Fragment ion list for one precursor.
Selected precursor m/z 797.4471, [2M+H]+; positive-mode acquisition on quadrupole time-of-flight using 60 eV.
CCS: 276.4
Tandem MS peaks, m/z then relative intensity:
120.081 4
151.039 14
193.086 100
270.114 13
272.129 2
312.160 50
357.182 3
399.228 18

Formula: C23H30N2O4
Name: 4-methoxy-N-{2-methyl-5-[(morpholin-4-yl)methyl]phenyl}-2-(propan-2-yloxy)benzamide
Smiles: COc1ccc(C(=O)Nc2cc(CN3CCOCC3)ccc2C)c(OC(C)C)c1
